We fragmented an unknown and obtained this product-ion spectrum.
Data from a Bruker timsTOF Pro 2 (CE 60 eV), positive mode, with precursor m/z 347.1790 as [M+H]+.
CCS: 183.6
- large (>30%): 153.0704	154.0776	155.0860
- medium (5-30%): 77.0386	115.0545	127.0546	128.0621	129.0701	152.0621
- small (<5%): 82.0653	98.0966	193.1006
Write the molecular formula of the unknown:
C19H26N2O2S
Predicted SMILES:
CC(c1ccc2ccccc2c1)N1CCCC(CNS(C)(=O)=O)C1
